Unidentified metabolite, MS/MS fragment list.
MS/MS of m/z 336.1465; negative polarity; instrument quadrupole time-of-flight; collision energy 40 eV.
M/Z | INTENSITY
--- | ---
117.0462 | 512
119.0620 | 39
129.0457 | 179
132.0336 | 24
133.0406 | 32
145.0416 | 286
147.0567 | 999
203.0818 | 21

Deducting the [M-H]- adduct from the precursor gives 336.1465 + 1.0073 = 337.1538 Da.
Of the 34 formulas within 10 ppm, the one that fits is C18H19N5O2 (-0.3 ppm, RDBE 12).
How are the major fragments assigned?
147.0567 C8H7N2O-, loss of C10H11N3O
145.0416 C8H5N2O-, loss of C10H13N3O
133.0406 C7H5N2O-, loss of C11H13N3O
129.0457 C8H5N2-, loss of C10H13N3O2
119.0620 C7H7N2-, loss of C11H11N3O2
117.0462 C7H5N2-, loss of C11H13N3O2
Pieces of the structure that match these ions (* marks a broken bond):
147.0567 *N1CC(=O)Nc2ccccc21
145.0416 *N1CC(=O)Nc2ccccc21
119.0620 *CCc1cncnc1C*
117.0462 *CCc1cncnc1C*
So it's CC(C(=O)N1CC(=O)Nc2ccccc21)N1CCc2cncnc2C1, which fits C18H19N5O2.
